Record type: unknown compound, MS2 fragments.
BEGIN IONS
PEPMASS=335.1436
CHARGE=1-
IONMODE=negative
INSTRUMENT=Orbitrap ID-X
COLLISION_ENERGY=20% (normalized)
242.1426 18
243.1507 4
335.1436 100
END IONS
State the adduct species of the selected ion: [M-H]-
Which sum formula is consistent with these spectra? C17H24N2O3S
What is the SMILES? CCS(=O)(=O)N1CCCc2ccc(NC(=O)C3CCCC3)cc21
Record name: N-[1-(ethanesulfonyl)-1,2,3,4-tetrahydroquinolin-7-yl]cyclopentanecarboxamide
